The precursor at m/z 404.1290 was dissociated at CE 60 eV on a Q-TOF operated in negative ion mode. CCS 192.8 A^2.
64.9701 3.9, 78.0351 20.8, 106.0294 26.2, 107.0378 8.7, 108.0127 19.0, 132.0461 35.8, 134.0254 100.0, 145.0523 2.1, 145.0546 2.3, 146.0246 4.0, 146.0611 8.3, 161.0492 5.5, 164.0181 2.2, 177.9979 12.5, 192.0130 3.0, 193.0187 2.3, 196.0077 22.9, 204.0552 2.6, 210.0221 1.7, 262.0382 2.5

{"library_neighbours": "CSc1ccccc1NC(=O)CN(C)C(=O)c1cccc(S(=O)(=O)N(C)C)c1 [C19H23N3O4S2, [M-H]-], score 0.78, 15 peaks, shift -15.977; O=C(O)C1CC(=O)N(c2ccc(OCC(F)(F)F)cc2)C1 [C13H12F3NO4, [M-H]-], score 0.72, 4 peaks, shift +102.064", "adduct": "[M-H]-", "candidate_formulas": "C19H23N3O5S (+1.1 ppm), C16H24FN3O6S (-1.7 ppm), C10H26Cl2N9O2P (+9.5 ppm); 144 CHNOPSFCl formulas within 10 ppm", "formula": "C19H23N3O5S", "precursor_ion": "C19H22N3O5S-", "fragments": "196.0077 C8H6NO3S-, 177.9979 C8H4NO2S-, 134.0254 C7H4NO2-, 132.0461 C8H6NO-, 108.0127 C2H6NO2S-, 107.0378 C6H5NO-, 106.0294 C6H4NO-, 78.0351 C5H4N-", "smiles": "COc1ccc(NC(=O)CN(C)C(=O)c2cccc(S(=O)(=O)N(C)C)c2)cc1"}
